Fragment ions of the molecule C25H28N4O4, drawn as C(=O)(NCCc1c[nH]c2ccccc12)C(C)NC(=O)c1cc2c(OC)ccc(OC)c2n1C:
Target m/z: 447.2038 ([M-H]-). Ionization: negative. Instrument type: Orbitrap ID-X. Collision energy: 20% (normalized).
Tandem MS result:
113.0346 <100>
159.0915 <6>
256.1071 <22>
304.1277 <7>
401.1962 <3>
432.1786 <24>
447.2018 <69>
